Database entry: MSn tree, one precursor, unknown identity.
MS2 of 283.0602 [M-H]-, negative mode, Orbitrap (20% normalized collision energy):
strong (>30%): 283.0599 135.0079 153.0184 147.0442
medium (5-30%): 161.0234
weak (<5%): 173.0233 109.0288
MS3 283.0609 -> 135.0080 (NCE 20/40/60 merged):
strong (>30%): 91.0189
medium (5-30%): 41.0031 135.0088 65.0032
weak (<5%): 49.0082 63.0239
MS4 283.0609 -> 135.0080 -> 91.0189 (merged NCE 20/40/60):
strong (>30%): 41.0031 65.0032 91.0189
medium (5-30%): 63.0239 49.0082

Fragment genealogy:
C16H11O5- -(C9H8O2)-> C7H3O3- -(CO2)-> C6H3O-
1. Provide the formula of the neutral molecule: C16H12O5
2. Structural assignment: O=C1C(=Cc2ccc(O)c(O)c2)COc2cc(O)ccc21
3. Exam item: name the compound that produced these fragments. Sappanone a
